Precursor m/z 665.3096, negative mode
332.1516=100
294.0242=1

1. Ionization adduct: [2M-H]-
2. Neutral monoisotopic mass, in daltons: 333.1576
3. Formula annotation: C18H23NO5
4. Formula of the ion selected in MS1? C36H45N2O10-
5. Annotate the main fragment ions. 332.1516 C18H22NO5-
6. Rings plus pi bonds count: 8
7. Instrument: Bruker timsTOF Pro 2
8. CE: 20/40/60 eV combined
9. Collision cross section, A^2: 247.6
